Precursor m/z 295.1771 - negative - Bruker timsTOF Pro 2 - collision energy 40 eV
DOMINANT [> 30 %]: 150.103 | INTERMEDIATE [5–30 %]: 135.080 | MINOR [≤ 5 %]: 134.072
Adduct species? [M-H]-
Possible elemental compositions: C9H25ClN8O (+1.3 ppm), C14H24N4O3 (-1.6 ppm), C14H27ClF2N2 (+4.4 ppm), C11H25FN4O4 (-5.4 ppm); 14 CHNOPSFCl formulas within 10 ppm
Predicted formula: C14H24N4O3
PRECURSOR_FORMULA: C14H23N4O3-
Which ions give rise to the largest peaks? 150.103 C8H12N3-, 134.072 C7H8N3-
Loss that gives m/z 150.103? C6H11NO3
Enter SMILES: COCCC(CO)NC(=O)Nc1cnc(C(C)(C)C)nc1
Identity: 1-(2-tert-butylpyrimidin-5-yl)-3-(1-hydroxy-4-methoxybutan-2-yl)urea
